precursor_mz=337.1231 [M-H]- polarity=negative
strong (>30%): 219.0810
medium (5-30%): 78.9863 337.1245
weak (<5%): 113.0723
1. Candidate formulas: C14H16F2N6O2 (+0.3 ppm), C16H22N2O4S (+1.0 ppm), C13H23FN2O5S (-2.4 ppm), C16H19FN2O5 (+7.6 ppm); 66 CHNOPSFCl formulas within 10 ppm
2. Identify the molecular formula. C16H22N2O4S
3. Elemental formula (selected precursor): C16H21N2O4S-
4. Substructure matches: amide; sulfone; benzene ring; pyrrolidine
5. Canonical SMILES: c1ccc(CC(=O)N2CCCC2C(=O)NCCS(C)(=O)=O)cc1
6. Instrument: Bruker timsTOF Pro 2
7. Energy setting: 20 eV
8. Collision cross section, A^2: 180.3
